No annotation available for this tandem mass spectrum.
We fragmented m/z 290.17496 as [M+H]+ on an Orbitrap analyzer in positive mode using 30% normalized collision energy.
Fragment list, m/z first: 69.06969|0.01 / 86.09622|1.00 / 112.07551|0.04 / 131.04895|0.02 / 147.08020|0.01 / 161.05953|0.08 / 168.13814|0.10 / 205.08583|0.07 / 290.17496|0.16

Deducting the [M+H]+ adduct from the precursor gives 290.17496 - 1.0073 = 289.1677 Da.
At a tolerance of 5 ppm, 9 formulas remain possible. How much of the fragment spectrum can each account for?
C17H23NO3 -0.4 ppm, 100%
C7H21F2N7O3 +1.0 ppm, 86%
C12H24ClN5O +2.6 ppm, 86%
C10H23N7OS -2.8 ppm, 86%
C11H24N5O2P +3.2 ppm, 86%
Assigning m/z 168.13814 as C10H18NO+ works for C17H23NO3; the same peak has no subformula in C7H21F2N7O3.
On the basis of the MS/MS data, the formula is C17H23NO3 (-0.4 ppm; 7 rings and double bonds).
Fragment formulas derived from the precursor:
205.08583 C12H13O3+, loss of piperidine (C5H11N)
168.13814 C10H18NO+, loss of C7H6O2
161.05953 C10H9O2+, loss of C7H15NO
112.07551 C6H10NO+, loss of C11H14O2
86.09622 C5H12N+, loss of C12H12O3
Here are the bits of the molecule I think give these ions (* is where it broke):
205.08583 *C(=O)CCCCc1ccc2c(c1)OCO2
168.13814 *CCCCC(=O)N1CCCCC1
161.05953 *CCCc1ccc2c(c1)OCO2
112.07551 *C(=O)N1CCCCC1
Compound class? Organoheterocyclic compounds / Benzodioxoles
Answer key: Tetrahydropiperine (C17H23NO3); SMILES O=C(CCCCc1ccc2c(c1)OCO2)N1CCCCC1
